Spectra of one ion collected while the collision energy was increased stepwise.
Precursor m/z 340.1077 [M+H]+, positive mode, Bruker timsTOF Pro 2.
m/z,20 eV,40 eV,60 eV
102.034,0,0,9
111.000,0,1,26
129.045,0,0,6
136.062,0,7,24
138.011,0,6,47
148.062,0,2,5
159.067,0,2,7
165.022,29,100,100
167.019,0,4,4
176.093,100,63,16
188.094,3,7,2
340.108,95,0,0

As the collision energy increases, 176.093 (C8H10N5+) gives way to 165.022 (C8H6ClN2+) as the dominant ion.
{"fragments": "176.093 C8H10N5+; 165.022 C8H6ClN2+; 136.062 C5H6N5+", "formula": "C16H14ClN7", "smiles": "Clc1ccc2[nH]c(CNc3ncnc4c3ncn4C3CC3)nc2c1"}
